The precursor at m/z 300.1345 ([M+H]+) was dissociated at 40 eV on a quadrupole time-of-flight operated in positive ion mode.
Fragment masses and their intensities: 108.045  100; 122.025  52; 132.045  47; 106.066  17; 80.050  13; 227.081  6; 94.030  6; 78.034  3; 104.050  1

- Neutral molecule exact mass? 299.1270
- Deduce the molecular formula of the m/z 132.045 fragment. C8H6NO+
- Which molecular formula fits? C16H17N3O3
- Ring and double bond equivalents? 10
- Give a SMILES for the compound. c1(O)ncccc1C(=O)Nc1ccccc1CN(C)C(C)=O
